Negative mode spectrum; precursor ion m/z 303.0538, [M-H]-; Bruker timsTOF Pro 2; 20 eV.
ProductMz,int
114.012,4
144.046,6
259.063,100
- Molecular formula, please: C15H13ClN2O3
- Top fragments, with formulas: 259.063 C14H12ClN2O-; 144.046 C9H6NO-; 114.012 C5H5ClN-
- Output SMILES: Cn1cc(Cl)cc1C(=O)N1CC(C(=O)O)c2ccccc21
